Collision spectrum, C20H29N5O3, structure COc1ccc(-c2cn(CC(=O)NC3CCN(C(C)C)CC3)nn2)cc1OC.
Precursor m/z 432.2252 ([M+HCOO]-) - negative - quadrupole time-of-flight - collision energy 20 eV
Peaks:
386.220 [100](C20H28N5O3-)  358.213 [23]  343.191 [22]
